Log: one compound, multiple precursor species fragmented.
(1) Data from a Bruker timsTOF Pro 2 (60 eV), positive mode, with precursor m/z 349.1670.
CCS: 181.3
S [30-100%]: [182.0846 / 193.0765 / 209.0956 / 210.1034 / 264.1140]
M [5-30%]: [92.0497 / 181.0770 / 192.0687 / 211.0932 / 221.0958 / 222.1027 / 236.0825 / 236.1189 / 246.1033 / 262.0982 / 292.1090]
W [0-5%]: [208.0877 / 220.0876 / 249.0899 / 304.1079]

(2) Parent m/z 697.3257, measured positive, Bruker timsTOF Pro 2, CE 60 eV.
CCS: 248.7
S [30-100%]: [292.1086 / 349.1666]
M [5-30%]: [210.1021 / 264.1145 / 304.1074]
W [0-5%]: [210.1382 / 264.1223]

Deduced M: 348.1597 from 349.1670 as [M+H]+, 348.1592 from 697.3257 as [2M+H]+.
1. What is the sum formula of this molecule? C20H20N4O2
2. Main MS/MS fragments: from the [2M+H]+ precursor, 349.1666 C20H21N4O2+; 304.1074 C18H14N3O2+; 292.1086 C17H14N3O2+; 264.1145 C16H14N3O+; 210.1021 C13H12N3+
3. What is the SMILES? CCN1CC(C(=O)Nc2cccc(-c3nc4ccccc4[nH]3)c2)CC1=O
